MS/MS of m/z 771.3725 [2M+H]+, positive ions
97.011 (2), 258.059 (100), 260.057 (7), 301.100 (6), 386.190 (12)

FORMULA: C21H27N3O2S
FRAGMENTS: 301.100 C16H17N2O2S+, 258.059 C14H12NO2S+
SMILES: C(=O)(NCC)c1cccc(CNC(=O)c2ccc(CN3CCCCC3)s2)c1
INSTRUMENT: Bruker timsTOF Pro 2
COLLISION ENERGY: 60 eV
CCS: 271.1
